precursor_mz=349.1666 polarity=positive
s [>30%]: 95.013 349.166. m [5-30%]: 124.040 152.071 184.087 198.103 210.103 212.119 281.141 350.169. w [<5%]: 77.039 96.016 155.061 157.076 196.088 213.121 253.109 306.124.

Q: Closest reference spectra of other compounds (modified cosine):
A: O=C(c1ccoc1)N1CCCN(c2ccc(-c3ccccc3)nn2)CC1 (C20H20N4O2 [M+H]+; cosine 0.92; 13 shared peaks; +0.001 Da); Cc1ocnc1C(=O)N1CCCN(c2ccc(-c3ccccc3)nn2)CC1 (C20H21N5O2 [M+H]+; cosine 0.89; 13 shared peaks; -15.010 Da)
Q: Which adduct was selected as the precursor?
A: [M+H]+
Q: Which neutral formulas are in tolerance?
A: C20H20N4O2 (+2.0 ppm), C17H24ClF3N2 (+3.8 ppm), C15H20F4N4O (+5.7 ppm); 63 CHNOPSFCl formulas within 10 ppm
Q: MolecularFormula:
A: C20H20N4O2
Q: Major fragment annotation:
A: 212.119 C13H14N3+; 184.087 C11H10N3+; 95.013 C5H3O2+
Q: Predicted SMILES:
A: O=C(c1ccco1)N1CCCN(c2ccc(-c3ccccc3)nn2)CC1
Q: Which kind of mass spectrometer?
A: Bruker timsTOF Pro 2
Q: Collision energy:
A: stepped 20/40/60 eV
Q: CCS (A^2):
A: 179.2
